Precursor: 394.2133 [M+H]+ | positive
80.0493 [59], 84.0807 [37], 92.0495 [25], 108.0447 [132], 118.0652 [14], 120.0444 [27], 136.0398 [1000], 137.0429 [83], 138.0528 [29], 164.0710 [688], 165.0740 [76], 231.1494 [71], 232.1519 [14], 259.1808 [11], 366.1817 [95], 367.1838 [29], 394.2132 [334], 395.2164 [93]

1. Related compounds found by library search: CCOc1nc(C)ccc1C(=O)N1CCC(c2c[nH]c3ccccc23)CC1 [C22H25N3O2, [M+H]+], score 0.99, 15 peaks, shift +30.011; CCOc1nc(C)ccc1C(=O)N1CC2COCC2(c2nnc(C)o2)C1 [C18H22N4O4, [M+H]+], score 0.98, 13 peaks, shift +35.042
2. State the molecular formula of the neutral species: C23H27N3O3
3. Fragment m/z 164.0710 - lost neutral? C14H18N2O
4. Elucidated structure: CCOc1nc(C)ccc1C(=O)N1CCC(c2c[nH]c3ccc(OC)cc23)CC1
5. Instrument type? Bruker timsTOF Pro 2
6. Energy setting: 20/40/60 eV combined
7. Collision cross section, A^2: 202.8
